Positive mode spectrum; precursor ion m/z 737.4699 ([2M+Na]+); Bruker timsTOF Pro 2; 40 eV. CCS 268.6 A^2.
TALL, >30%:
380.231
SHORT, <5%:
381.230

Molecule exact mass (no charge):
357.2416
Give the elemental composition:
C21H31N3O2
Fragment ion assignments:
380.231 C21H31N3NaO2+
